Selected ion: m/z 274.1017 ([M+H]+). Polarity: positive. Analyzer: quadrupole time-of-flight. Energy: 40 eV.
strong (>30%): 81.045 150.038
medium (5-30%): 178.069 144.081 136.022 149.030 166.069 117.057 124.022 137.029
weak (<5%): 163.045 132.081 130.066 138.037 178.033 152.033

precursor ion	C14H16N3OS+
formula	C14H15N3OS
smiles	O=C(Cn1cccn1)N1CCCSc2ccccc21
